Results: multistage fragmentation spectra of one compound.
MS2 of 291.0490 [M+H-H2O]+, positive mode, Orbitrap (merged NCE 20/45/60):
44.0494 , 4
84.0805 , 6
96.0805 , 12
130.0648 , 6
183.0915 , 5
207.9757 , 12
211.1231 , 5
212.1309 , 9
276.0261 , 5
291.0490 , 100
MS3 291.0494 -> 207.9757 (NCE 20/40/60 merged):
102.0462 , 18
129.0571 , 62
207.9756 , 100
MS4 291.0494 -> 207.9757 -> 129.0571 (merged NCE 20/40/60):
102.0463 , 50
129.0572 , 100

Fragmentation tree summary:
C14H16BrN2+ -(C5H9N)-> C9H7BrN+ -(Br)-> C9H7N+
{"formula": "C14H17BrN2O", "smiles": "CN1CCCC1C(O)c1c[nH]c2ccc(Br)cc12"}
